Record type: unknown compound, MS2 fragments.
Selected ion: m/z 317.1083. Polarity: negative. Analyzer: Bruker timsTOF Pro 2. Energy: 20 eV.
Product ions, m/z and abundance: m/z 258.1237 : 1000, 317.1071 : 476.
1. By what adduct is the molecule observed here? [M-H]-
2. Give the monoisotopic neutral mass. 318.1150
3. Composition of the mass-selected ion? C15H17N4O2S-
4. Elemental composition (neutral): C15H18N4O2S
5. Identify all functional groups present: amide; methoxy; tertiary amine; benzene ring; pyrrolidine
6. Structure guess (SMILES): COc1ccccc1C1CCCN1CC(=O)Nc1nncs1
